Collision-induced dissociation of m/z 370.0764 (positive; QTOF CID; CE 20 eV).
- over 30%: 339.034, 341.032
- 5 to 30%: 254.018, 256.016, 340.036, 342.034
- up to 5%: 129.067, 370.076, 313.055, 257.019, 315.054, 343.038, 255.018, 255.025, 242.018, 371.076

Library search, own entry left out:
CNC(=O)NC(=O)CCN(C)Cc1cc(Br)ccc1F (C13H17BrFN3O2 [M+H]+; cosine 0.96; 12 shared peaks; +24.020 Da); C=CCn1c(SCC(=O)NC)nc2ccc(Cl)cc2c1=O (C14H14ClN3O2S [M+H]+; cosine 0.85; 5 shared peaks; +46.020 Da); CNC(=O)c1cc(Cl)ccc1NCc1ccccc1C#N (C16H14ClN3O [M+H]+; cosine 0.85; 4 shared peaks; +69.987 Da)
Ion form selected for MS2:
[M+H]+
Best-fit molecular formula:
C15H20BrN3O3
Label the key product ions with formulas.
339.034 C14H16BrN2O3+; 254.018 C11H13BrNO+; 129.067 C5H9N2O2+
In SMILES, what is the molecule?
C1C(c2cccc(Br)c2)OCCN1CCC(=O)NC(=O)NC
